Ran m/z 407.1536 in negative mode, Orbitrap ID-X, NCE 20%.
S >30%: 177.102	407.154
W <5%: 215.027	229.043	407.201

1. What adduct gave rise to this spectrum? [M-H]-
2. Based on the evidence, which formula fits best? C22H24N4O2S
3. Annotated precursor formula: C22H23N4O2S-
4. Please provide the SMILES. N(c1ccccc1)c1nc(CC(=O)N2CCN(c3ccccc3OC)CC2)cs1
